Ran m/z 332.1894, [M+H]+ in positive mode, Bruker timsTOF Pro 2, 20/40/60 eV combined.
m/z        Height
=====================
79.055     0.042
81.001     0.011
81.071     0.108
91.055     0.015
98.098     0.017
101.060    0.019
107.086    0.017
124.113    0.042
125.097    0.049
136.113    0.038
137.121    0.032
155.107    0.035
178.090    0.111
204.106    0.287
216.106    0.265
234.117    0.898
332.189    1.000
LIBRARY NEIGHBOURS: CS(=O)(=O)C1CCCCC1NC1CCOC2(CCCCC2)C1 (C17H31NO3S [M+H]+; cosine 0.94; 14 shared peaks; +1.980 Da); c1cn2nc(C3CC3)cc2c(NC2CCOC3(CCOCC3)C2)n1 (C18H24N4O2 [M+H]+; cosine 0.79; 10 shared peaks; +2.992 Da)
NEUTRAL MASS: 331.1817
CANDIDATE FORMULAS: C16H29NO4S (+1.2 ppm), C9H24ClF2N9 (+3.0 ppm), C13H28ClF2N3O2 (-5.1 ppm); 23 CHNOPSFCl formulas within 10 ppm
FORMULA: C16H29NO4S
FRAGMENTS: 234.117 C10H20NO3S+, 216.106 C10H18NO2S+, 204.106 C9H18NO2S+, 178.090 C7H16NO2S+, 81.071 C6H9+
SMILES: CS(=O)(=O)C1CCCCC1NC1CCOC2(CCOCC2)C1
NAME: N-(2-methanesulfonylcyclohexyl)-1,9-dioxaspiro[5.5]undecan-4-amine
